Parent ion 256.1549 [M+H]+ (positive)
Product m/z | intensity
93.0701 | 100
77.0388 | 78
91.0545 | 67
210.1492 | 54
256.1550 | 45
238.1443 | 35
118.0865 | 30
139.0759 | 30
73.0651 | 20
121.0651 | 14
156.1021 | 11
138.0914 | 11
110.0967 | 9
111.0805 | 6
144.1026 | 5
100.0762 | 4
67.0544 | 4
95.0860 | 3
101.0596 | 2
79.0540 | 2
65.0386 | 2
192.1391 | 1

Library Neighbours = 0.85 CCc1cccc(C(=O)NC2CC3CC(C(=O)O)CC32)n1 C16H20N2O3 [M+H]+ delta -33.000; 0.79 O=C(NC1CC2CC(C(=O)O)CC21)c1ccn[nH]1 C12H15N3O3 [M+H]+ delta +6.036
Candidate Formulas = C13H21NO4 (+2.2 ppm), C10H22FNO5 (-2.3 ppm), C11H23F2NOS (+3.1 ppm), C11H18FN5O (-7.5 ppm); 8 CHNOPSFCl formulas within 10 ppm
Formula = C13H21NO4
Fragments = 238.1443 C13H20NO3+; 210.1492 C12H20NO2+; 139.0759 C8H11O2+; 118.0865 C5H12NO2+; 93.0701 C7H9+; 91.0545 C7H7+; 77.0388 C6H5+; 73.0651 C4H9O+
Rdbe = 4
Smiles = CC(C)(CO)C(=O)NC1CC2CC(C(=O)O)CC21
Name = rac-(1R,5R,6S)-6-(3-hydroxy-2,2-dimethylpropanamido)bicyclo[3.2.0]heptane-3-carboxylic acid
Instrument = Bruker timsTOF Pro 2
Collision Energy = stepped 20/40/60 eV
Ccs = 162.1
